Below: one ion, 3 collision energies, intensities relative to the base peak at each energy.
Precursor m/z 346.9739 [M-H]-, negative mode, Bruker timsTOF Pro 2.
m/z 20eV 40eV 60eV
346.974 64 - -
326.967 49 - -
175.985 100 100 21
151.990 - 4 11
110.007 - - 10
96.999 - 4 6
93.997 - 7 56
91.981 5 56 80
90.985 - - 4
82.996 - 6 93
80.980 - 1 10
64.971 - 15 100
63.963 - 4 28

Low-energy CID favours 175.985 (C5H6NO2S2-), whereas high-energy CID favours 64.971 (HO2S-).
{"fragments": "326.967 C12H8ClN2O3S2-; 175.985 C5H6NO2S2-; 151.990 C7H3ClNO-; 93.997 CH4NO2S-; 91.981 CH2NO2S-; 82.996 C4H3S-; 64.971 HO2S-; 63.963 O2S-", "formula": "C12H10ClFN2O3S2", "smiles": "CNS(=O)(=O)c1csc(C(=O)Nc2ccc(Cl)cc2F)c1"}
